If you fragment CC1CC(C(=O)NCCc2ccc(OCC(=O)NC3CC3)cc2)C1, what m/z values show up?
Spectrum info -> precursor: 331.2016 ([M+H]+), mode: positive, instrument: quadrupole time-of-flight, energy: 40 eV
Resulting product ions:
121.0652	100	C8H9O+
133.0653	72	C9H9O+
218.1179	40	C13H16NO2+
103.0546	38	C8H7+
105.0702	36	C8H9+
70.0652	36	C4H8N+
69.0699	30	C5H9+
98.0604	28	C5H8NO+
135.0811	20	C9H11O+
150.0914	19	C9H12NO+
161.0964	13
132.0812	10	C9H10N+
